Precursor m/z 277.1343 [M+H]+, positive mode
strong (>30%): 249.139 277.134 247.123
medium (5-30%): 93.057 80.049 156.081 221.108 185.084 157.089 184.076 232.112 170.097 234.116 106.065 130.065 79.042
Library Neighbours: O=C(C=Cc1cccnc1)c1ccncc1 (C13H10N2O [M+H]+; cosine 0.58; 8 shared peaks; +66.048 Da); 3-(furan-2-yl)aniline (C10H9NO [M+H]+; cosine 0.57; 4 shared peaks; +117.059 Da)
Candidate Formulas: C12H21ClF4 (+0.8 ppm), C10H18ClFN6 (+1.7 ppm), C18H16N2O (+2.8 ppm), C16H21O2P (-3.2 ppm), C17H21ClO (-3.9 ppm); 12 CHNOPSFCl formulas within 5 ppm
Formula: C18H16N2O
Neutral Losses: CO (carbon monoxide) to 249.139, CH2O (formaldehyde) to 247.123
Groups: ketone, pyridine
Smiles: O=C1C(=Cc2ccncc2)CCCC1=Cc1ccncc1
Name: SC66
Instrument: Orbitrap ID-X
Collision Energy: NCE 45
